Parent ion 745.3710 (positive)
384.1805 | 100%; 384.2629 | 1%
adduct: [2M+Na]+
neutral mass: 361.1903
formula: C21H23N5O
precursor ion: C42H46N10NaO2+
fragments: 384.1805 C21H23N5NaO+
rdbe: 13
instrument: Bruker timsTOF Pro 2
collision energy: 40 eV
ccs: 258.0
